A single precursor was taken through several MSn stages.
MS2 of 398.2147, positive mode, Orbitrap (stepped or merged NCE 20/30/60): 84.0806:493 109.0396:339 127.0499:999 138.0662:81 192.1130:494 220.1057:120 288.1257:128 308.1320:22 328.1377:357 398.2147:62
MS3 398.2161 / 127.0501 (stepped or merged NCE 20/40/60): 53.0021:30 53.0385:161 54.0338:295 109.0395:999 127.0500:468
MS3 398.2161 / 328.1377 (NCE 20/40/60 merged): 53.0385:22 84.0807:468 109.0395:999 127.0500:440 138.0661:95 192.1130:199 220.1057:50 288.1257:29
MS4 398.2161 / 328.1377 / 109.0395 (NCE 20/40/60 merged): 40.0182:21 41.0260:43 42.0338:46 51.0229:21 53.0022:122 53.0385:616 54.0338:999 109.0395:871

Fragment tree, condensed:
C19H27F3N5O+, minus C5H10 gives C14H17F3N5O+, minus C9H12F3N3 gives C5H5N2O+
- Ion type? [M+H]+
- Based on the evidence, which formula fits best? C19H26F3N5O
- Structure, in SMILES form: CCC(CC)n1nc(C)cc1C(=O)N1CCCC(n2ccc(C(F)(F)F)n2)C1
